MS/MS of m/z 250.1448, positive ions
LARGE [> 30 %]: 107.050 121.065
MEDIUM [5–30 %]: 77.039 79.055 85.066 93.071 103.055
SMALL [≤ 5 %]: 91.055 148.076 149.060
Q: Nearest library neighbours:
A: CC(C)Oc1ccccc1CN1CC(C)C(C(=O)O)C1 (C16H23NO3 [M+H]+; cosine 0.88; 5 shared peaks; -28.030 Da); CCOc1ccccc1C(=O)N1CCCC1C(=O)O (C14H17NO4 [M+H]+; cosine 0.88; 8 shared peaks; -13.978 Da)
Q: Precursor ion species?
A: [M+H]+
Q: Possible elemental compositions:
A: C7H19N7OS (+1.4 ppm), C14H19NO3 (+4.1 ppm), C12H16FN5 (-5.8 ppm), C8H20N5O2P (+8.3 ppm); 8 CHNOPSFCl formulas within 10 ppm
Q: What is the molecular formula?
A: C14H19NO3
Q: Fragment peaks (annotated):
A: 121.065 C8H9O+; 107.050 C7H7O+; 77.039 C6H5+
Q: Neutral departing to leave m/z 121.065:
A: C6H11NO2
Q: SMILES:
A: CC1(NC(=O)CCc2ccccc2O)CCOC1
Q: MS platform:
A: Bruker timsTOF Pro 2
Q: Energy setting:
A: 40 eV
Q: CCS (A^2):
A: 153.0
